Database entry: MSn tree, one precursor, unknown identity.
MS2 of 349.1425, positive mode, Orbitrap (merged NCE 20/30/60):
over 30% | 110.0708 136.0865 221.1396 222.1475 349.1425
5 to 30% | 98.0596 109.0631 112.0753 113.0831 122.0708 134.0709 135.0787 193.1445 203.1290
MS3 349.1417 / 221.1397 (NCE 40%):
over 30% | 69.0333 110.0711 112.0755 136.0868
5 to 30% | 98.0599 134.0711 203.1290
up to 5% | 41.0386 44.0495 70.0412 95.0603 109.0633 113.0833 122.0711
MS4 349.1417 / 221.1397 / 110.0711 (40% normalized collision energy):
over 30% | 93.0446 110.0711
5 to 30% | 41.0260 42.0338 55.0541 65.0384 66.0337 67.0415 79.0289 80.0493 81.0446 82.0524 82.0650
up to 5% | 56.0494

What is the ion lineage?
C17H22ClN4O2+, minus C6H5ClO gives C11H17N4O+, minus C6H9NO gives C5H8N3+
- So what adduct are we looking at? [M+H]+
- Give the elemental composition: C17H21ClN4O2
- Structure, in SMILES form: Cc1ccc(NCCNC(=O)C(C)(C)Oc2ccc(Cl)cc2)nn1
